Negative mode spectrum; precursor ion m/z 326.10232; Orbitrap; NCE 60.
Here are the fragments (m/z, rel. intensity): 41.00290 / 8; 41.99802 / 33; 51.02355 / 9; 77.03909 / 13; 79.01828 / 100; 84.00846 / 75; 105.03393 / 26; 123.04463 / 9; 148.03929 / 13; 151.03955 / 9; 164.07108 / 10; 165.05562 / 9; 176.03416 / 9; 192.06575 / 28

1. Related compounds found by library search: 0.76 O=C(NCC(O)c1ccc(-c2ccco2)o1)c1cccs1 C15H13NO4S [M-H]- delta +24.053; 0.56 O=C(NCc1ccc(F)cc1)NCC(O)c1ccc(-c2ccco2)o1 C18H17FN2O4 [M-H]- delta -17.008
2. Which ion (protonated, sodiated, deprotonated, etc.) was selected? [M-H]-
3. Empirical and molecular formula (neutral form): C18H17NO5
4. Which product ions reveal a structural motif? 41.99802 = cyanate
5. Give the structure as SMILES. C(O)(CNC(=O)c1cccc(OC)c1)c1ccc(-c2ccco2)o1
